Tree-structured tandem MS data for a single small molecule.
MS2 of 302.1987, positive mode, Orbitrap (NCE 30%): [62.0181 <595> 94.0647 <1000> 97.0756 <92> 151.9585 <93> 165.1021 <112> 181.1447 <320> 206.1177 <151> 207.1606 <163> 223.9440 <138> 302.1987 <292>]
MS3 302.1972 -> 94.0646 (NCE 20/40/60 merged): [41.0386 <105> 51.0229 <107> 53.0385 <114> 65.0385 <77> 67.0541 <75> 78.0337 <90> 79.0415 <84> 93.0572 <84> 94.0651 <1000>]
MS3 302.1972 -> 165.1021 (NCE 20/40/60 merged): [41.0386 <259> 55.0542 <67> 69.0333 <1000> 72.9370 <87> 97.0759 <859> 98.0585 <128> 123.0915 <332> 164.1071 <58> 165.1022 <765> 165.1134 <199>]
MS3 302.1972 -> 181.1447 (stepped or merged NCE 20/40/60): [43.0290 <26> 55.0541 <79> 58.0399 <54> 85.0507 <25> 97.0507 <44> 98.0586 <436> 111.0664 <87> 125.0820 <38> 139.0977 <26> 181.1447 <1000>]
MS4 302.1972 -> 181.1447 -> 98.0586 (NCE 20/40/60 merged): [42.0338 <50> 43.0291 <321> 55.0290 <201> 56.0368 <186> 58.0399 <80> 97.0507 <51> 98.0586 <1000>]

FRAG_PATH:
C16H24N5O+ -(C10H16N4O)-> C6H8N+
C16H24N5O+ -(C7H7NO)-> C9H17N4+ -(C6H11)-> C3H6N4+
Adduct: [M+H]+
Formula: C16H23N5O
Smiles: CC(C(=O)Nc1n[nH]c(CCC2CCCC2)n1)n1cccc1
